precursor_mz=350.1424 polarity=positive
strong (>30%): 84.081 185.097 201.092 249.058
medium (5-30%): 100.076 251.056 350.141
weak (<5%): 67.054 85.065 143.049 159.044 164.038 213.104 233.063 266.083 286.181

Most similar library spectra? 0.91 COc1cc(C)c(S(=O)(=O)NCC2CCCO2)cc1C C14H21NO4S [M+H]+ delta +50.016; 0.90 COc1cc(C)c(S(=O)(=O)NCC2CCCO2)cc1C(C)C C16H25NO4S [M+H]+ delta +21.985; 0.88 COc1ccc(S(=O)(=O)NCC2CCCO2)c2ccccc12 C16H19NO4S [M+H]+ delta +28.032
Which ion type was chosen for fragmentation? [M+H]+
Mass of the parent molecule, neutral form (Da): 349.1348
Candidate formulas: C18H23NO4S (+1.0 ppm), C15H24FNO5S (-2.3 ppm), C16H26ClFNO2P (-6.4 ppm), C11H23F3N3O4P (-7.7 ppm), C15H25Cl2N3O2 (+7.9 ppm); 62 CHNOPSFCl formulas within 10 ppm
What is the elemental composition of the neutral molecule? C18H23NO4S
List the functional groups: sulfonamide, benzene ring
Candidate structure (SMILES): CCCOc1ccc2cc(S(=O)(=O)NCC3CCCO3)ccc2c1
Instrument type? Bruker timsTOF Pro 2
Collision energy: 20 eV
CCS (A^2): 188.4
